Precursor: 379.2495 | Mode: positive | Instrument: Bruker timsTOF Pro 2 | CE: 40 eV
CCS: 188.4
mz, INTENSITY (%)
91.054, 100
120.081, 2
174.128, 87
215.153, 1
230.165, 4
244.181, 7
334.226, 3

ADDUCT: [M+H]+
NEUTRAL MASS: 378.2420
PRECURSOR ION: C23H31N4O+
FRAGMENTS: 334.226 C22H28N3+, 244.181 C15H22N3+, 230.165 C14H20N3+, 174.128 C12H16N+, 91.054 C7H7+
NEUTRAL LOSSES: CH3NO (formamide (or NH3 + CO)) to 334.226
DIAGNOSTIC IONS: 91.054 = benzyl/tropylium
FORMULA: C23H30N4O
RDBE: 11
GROUPS: amide; tertiary amine; aniline nitrogen; benzene ring; piperidine
SMILES: C1CC(Nc2ccc3c(c2)CN(CC(N)=O)CC3)CCN1Cc1ccccc1
